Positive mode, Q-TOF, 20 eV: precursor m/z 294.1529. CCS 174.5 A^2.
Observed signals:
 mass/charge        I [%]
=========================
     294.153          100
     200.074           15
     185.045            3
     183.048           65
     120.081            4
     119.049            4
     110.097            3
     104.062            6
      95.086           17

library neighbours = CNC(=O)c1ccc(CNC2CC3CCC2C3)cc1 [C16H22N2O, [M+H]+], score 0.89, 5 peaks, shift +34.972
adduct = [M+H]+
candidate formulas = C16H23NO2S (+2.3 ppm), C13H21F2NO4 (+6.0 ppm), C12H23NO7 (-6.2 ppm), C9H20FN7OS (+7.6 ppm), C13H27NO2S2 (-9.2 ppm); 14 CHNOPSFCl formulas within 10 ppm
formula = C16H23NO2S
fragments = 200.074 C9H14NO2S+, 183.048 C9H11O2S+, 95.086 C7H11+
smiles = CS(=O)(=O)Cc1ccc(CNC2CC3CCC2C3)cc1
